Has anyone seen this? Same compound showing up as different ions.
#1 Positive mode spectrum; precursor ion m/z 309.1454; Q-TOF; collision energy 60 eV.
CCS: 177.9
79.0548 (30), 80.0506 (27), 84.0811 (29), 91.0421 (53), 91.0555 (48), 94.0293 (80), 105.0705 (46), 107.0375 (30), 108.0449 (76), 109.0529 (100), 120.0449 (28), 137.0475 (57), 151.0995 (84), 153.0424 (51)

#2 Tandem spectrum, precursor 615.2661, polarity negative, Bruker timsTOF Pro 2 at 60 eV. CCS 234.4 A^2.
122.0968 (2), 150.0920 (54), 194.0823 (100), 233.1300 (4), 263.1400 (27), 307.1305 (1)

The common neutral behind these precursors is 308.1381 from 309.1454 as [M+H]+, 308.1367 from 615.2661 as [2M-H]-.
{"formula": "C15H20N2O5", "fragments": "from the [M+H]+ precursor, 151.0995 C9H13NO+; 137.0475 C7H7NO2+; 109.0529 C6H7NO+; 108.0449 C6H6NO+; 94.0293 C5H4NO+", "smiles": "CC(C)Cc1cc(C(=O)N2CCOCC2C(=O)O)cc(O)n1"}
